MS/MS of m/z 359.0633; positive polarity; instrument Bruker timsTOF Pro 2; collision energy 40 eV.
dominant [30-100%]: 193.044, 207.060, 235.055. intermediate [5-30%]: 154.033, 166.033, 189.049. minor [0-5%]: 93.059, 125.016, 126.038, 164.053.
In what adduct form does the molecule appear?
[M+H]+
Suggest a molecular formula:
C16H14N4O2S2
Which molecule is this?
5,6-dimethyl-2-{2-[3-(thiophen-3-yl)-1,2,4-oxadiazol-5-yl]ethyl}-1H,4H-thieno[2,3-d]pyrimidin-4-one
Structural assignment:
Cc1sc2[nH]c(CCc3nc(-c4ccsc4)no3)nc(=O)c2c1C
